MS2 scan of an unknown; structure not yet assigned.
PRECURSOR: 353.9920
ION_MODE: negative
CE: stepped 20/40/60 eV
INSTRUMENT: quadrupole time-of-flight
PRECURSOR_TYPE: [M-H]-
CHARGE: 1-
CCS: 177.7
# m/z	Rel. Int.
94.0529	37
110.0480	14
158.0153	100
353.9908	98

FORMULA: C13H14BrN3O2S
SMILES: Cc1n[nH]c(C)c1S(=O)(=O)N1CCc2c(Br)cccc21
